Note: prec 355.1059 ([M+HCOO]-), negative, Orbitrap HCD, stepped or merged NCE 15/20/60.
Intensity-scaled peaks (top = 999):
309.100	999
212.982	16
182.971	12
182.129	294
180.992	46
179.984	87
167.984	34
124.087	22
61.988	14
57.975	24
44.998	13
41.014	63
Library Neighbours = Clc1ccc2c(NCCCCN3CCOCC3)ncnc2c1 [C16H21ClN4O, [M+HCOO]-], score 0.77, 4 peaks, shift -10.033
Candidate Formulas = C11H17F3N4OS (+0.6 ppm), C15H22Cl2F2 (+3.3 ppm), C16H14N4O3 (+3.6 ppm); 22 CHNOPSFCl formulas within 5 ppm
Formula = C11H17F3N4OS
Fragments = 309.100 C11H16F3N4OS-, 179.984 C4HF3N3S-, 167.984 C3HF3N3S-
Neutral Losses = CH2O2 (formic acid from the adduct) to 309.100
Smiles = CC1(C)CN(CCNc2nc(C(F)(F)F)ns2)CCO1
